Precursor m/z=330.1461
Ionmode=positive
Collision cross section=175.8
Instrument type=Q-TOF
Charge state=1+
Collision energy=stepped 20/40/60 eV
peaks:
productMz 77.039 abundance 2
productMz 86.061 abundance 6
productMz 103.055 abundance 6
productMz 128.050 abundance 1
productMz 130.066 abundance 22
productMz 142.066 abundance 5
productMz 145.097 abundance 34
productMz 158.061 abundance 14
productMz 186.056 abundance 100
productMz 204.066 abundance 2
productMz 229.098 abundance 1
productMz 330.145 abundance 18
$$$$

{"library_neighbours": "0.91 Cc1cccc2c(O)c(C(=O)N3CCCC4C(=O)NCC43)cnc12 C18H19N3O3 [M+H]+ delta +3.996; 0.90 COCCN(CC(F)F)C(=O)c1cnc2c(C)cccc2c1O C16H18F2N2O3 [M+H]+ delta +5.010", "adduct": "[M+H]+", "formula": "C17H19N3O4", "rdbe": "10", "groups": "amide, benzene ring, pyridine, morpholine", "smiles": "Cc1cccc2c(O)c(C(=O)N3CCOC(C(=O)NC)C3)cnc12"}
